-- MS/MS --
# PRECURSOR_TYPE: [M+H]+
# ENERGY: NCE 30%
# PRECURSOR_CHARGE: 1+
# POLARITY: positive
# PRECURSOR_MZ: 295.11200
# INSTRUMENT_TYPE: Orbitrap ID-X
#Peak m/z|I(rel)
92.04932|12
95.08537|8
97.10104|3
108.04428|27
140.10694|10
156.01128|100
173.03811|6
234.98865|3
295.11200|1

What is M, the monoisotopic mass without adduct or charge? 294.1038
Ion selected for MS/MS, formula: C14H19N2O3S+
Give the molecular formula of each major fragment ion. 156.01128 C6H6NO2S+; 108.04428 C6H6NO+; 92.04932 C6H6N+
Give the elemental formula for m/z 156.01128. C6H6NO2S+
Going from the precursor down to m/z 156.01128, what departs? C8H13NO
Chemical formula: C14H18N2O3S
Total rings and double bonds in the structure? 7
Which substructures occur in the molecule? amide; sulfonamide; pyridine
SMILES: O=C(NS(=O)(=O)Cc1cccnc1)C1CCC2CC2C1
